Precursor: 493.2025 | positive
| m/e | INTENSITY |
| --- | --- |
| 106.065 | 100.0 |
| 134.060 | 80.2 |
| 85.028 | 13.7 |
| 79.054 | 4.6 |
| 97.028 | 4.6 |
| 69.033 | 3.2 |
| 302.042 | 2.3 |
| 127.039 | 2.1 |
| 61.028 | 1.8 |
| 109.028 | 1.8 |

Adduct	[M+NH4]+
Candidate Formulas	C20H29NO12 (-0.6 ppm), C23H27F2N5S2 (+2.3 ppm), C14H30F5N5O3S2 (-4.9 ppm); 131 CHNOPSFCl formulas within 5 ppm
Formula	C20H29NO12
Smiles	NC(=O)C(OC1OC(COC2OC(CO)C(O)C(O)C2O)C(O)C(O)C1O)c1ccccc1
Instrument	Orbitrap ID-X
Collision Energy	NCE 60%
